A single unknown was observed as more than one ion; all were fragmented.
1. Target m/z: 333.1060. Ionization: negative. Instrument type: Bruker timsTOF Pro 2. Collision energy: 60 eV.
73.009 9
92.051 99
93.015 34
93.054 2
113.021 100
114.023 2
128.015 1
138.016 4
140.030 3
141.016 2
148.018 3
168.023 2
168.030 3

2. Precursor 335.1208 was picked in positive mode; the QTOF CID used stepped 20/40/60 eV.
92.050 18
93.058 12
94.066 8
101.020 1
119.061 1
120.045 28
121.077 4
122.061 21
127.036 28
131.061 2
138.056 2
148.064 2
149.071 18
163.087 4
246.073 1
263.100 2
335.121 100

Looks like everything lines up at 334.1133 from 333.1060 as [M-H]-; 334.1135 from 335.1208 as [M+H]+ neutral.
{"formula": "C17H16F2N2O3", "fragments": "from the [M+H]+ precursor, 149.071 C8H9N2O+; 127.036 C7H5F2+; 122.061 C7H8NO+; 120.045 C7H6NO+; 93.058 C6H7N+", "name": "3-{N-[(3,4-difluorophenyl)methyl]-1-(6-methylpyridin-3-yl)formamido}propanoic acid", "smiles": "Cc1ccc(C(=O)N(CCC(=O)O)Cc2ccc(F)c(F)c2)cn1"}
